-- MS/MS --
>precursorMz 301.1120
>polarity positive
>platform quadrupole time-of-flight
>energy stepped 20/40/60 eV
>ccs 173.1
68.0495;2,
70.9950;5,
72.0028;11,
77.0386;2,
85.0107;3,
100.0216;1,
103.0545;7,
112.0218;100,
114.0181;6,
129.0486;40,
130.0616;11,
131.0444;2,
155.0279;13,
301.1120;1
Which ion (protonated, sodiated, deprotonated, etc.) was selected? [M+H]+. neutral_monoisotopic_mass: 300.1045. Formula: C15H16N4OS. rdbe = 10. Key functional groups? nitrile, urea, benzene ring, thiazole. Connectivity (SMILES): Cc1csc(CNC(=O)NC(C)c2ccc(C#N)cc2)n1.
